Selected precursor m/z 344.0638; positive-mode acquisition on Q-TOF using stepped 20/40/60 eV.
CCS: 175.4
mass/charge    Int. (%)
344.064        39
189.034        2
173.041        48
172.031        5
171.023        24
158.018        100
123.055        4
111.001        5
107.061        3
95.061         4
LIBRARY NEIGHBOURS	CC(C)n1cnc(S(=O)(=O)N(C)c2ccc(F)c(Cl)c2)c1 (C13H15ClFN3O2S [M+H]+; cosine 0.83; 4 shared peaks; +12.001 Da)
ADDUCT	[M+H]+
NEUTRAL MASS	343.0558
FORMULA	C14H15ClFN3O2S
SMILES	CCN(c1ccc(Cl)cc1F)S(=O)(=O)c1cnc2n1CCC2
